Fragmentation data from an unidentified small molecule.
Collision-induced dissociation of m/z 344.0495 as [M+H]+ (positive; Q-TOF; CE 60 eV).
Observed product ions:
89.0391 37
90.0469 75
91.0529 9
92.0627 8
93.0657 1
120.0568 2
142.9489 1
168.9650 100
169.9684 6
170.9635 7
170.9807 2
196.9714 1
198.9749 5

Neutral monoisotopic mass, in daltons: 343.0419. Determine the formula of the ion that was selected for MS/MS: C14H19BrNO4+. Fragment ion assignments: 198.9749 C8H8BrO+; 168.9650 C7H6Br+; 92.0627 C7H8+; 90.0469 C7H6+; 89.0391 C7H5+. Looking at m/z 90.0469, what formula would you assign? C7H6+. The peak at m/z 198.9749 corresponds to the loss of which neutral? C6H11NO3. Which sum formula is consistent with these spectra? C14H18BrNO4. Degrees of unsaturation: 6. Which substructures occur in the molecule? carboxylic acid; amide; methoxy; benzene ring; aryl bromide. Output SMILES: O(C)c1ccc(Br)cc1CNC(=O)CCCCC(=O)O. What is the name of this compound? 5-{[(5-bromo-2-methoxyphenyl)methyl]carbamoyl}pentanoic acid.
